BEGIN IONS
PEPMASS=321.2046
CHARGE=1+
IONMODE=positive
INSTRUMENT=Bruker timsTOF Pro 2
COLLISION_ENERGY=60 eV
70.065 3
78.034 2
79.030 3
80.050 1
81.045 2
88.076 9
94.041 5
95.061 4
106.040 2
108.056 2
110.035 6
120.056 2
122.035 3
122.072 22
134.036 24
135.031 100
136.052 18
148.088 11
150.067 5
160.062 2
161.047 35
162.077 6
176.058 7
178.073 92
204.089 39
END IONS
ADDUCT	[M+H]+
FORMULA	C15H24N6O2
SMILES	CC(C)(C)n1ncc2c(=O)[nH]c(N3CCN(CCO)CC3)nc21
NAME	1-tert-butyl-6-[4-(2-hydroxyethyl)piperazin-1-yl]-1H,4H,5H-pyrazolo[3,4-d]pyrimidin-4-one
